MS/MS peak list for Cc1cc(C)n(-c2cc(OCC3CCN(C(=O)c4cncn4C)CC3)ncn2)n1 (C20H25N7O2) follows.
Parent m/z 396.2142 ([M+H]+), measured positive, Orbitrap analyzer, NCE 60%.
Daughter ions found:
81.0444: 6 / 97.0757: 6 / 109.0393: 100 / 191.0924: 4
